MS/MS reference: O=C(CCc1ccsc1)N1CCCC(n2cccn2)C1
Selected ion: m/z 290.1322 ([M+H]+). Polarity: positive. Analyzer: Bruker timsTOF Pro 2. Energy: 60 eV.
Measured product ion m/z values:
> 30 %: m/z 84.081 / 97.011
5–30 %: m/z 111.027
≤ 5 %: m/z 67.055 / 77.039 / 82.065
